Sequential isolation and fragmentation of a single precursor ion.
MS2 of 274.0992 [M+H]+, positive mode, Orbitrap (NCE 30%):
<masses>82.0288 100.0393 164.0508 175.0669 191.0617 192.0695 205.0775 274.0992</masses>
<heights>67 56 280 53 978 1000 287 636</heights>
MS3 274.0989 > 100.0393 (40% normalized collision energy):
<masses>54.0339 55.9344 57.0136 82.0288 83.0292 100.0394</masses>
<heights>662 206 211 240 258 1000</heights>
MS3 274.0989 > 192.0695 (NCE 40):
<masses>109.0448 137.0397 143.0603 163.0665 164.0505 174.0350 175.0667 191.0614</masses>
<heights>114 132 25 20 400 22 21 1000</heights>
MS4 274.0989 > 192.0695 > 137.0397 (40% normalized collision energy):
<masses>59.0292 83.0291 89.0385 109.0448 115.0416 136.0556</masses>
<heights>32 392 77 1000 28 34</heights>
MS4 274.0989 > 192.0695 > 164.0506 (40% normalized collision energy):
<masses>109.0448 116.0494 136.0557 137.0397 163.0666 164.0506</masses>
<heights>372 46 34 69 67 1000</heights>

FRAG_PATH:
C14H13FN3O2+ -(C10H7FN2)-> C4H6NO2+
C14H13FN3O2+ -(C4H4NO)-> C10H9FN2O+ -(CH2N)-> C9H7FNO+
1. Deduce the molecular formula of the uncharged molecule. C14H12FN3O2
2. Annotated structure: Cn1nccc1-c1ccc(F)cc1OCc1ccon1
